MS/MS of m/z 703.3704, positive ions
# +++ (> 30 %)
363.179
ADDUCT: [2M+Na]+
NEUTRAL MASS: 340.1899
FORMULA: C19H24N4O2
PRECURSOR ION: C38H48N8NaO4+
FRAGMENTS: 363.179 C19H24N4NaO2+
INSTRUMENT: Bruker timsTOF Pro 2
COLLISION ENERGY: 20 eV
CCS: 258.7
